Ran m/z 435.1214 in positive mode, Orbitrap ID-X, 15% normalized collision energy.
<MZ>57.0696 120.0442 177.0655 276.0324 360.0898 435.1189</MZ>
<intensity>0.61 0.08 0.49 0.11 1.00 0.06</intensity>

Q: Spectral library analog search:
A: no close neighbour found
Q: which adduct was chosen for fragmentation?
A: [M+H]+
Q: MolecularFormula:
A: C20H22N2O7S
Q: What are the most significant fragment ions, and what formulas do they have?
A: 360.0898 C18H18NO5S+, 276.0324 C13H10NO4S+, 177.0655 C9H9N2O2+, 120.0442 C7H6NO+, 57.0696 C4H9+
Q: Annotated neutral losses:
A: C2H5NO2 (glycine) to 360.0898
Q: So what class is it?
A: Benzene and substituted derivatives / Benzoic acids and derivatives
Q: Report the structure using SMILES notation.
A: CC(C)(C)C(=O)Oc1ccc(S(=O)(=O)Nc2ccccc2C(=O)NCC(=O)O)cc1
Q: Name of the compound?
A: Sivelestat
